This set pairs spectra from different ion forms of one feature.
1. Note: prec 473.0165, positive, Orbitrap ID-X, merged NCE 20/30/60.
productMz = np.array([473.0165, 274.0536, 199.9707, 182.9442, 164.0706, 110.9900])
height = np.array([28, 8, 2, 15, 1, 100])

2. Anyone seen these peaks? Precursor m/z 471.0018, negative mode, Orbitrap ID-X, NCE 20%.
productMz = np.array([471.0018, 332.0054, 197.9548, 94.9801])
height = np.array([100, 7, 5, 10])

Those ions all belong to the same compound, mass 472.0092 from 473.0165 as [M+H]+; 472.0091 from 471.0018 as [M-H]-.
{"formula": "C21H17BrN2O4S", "fragments": "from the [M+H]+ precursor, 274.0536 C14H12NO3S+; 182.9442 C7H4BrO+; 110.9900 C5H3OS+", "smiles": "CCOc1cc(C=NNC(=O)c2ccc(Br)cc2)ccc1OC(=O)c1cccs1"}
